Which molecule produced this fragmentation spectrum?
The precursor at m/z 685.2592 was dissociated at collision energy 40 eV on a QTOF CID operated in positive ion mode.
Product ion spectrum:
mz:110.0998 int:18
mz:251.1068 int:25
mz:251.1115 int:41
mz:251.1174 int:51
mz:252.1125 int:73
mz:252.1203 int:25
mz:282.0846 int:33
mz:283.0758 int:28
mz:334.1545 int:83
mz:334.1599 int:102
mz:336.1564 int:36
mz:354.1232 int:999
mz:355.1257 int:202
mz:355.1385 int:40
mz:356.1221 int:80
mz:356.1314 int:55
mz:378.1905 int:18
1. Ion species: [2M+Na]+
2. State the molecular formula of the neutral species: C17H21N3O2S
3. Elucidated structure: C1CCC(Cn2c(-c3ccccc3)cnc2SC(C)C(N)=O)O1
4. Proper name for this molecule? 2-({1-[(oxolan-2-yl)methyl]-5-phenyl-1H-imidazol-2-yl}sulfanyl)propanamide
